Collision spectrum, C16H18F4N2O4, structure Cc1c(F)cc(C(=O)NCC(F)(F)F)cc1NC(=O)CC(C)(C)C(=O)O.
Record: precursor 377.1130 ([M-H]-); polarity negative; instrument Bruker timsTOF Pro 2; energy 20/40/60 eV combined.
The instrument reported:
133.0460 (int. 24); 134.0443 (int. 7); 161.0525 (int. 7); 177.0475 (int. 44); 189.0472 (int. 41); 209.0538 (int. 11);
229.0597 (int. 27); 234.0939 (int. 10); 249.0660 (int. 80); 295.1064 (int. 9); 359.1025 (int. 100); 377.1142 (int. 18)
